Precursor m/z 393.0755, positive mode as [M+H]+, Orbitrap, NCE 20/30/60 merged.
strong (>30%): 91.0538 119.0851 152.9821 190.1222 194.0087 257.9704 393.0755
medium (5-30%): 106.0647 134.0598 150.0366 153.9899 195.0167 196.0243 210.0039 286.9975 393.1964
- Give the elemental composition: C18H20N2O2S3
- Are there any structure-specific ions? 91.0538 = benzyl/tropylium
- Which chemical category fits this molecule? Benzene and substituted derivatives / Xylenes
- Which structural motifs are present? sulfonamide; benzene ring; thiophene; thiazole
- Candidate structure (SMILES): c1(C)ccc(C)c(CNS(=O)(=O)c2cc(-c3csc(C)n3)sc2C)c1
